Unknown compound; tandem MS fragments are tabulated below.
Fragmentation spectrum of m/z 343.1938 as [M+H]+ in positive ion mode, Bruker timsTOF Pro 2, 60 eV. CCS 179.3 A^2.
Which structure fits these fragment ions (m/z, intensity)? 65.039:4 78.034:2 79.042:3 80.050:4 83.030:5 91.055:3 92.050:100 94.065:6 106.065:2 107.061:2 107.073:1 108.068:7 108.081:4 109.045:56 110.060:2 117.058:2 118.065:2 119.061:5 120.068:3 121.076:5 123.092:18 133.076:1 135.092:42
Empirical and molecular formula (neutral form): C19H23FN4O. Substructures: aniline nitrogen, urea, benzene ring, pyridine, aryl fluoride. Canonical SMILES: CN(C)c1ncccc1CNC(=O)N(Cc1ccccc1F)C1CC1.
